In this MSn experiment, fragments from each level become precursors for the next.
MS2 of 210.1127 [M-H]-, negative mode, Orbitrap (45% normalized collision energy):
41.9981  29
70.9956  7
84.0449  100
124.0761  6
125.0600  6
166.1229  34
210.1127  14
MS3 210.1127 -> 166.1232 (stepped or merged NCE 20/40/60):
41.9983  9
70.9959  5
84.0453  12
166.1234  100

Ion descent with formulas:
C11H16NO3- -(CO2)-> C10H16NO-
1. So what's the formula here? C11H17NO3
2. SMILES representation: O=C(O)C1CCC(NC(=O)C2CC2)CC1
